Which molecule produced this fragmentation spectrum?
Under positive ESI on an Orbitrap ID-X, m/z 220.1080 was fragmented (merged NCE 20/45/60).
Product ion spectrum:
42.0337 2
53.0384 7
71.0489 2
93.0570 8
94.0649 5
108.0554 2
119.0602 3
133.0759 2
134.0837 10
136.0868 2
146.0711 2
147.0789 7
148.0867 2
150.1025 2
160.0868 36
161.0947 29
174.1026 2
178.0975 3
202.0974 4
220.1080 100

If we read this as [M+H]+, the neutral should be 220.1080 - 1.0073 = 219.1007 Da.
Candidates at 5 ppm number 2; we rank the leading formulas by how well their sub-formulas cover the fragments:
C11H13N3O2 -0.2 ppm, 100%
C6H14ClN7 +3.7 ppm, 19%
No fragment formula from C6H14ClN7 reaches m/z 160.0868, yet C11H13N3O2 explains it as C9H10N3+.
We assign C11H13N3O2, which fits the MS/MS peaks best (-0.2 ppm; RDBE = 7).
Interpreting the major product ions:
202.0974 C11H12N3O+, loss of water (H2O)
178.0975 C9H12N3O+, loss of C2H2O
161.0947 C9H11N3+, loss of C2H3O2
160.0868 C9H10N3+, loss of acetic acid (C2H4O2)
147.0789 C8H9N3+, loss of C3H5O2
Substructures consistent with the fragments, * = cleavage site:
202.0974 *C(=O)CCc1c(C)nc2ccnn2c1C
161.0947 *Cc1c(C)nc2ccnn2c1C
160.0868 *Cc1c(C)nc2ccnn2c1C
147.0789 *c1c(C)nc2ccnn2c1C
Everything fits 3-{5,7-dimethylpyrazolo[1,5-a]pyrimidin-6-yl}propanoic acid, C11H13N3O2, SMILES Cc1nc2ccnn2c(C)c1CCC(=O)O.
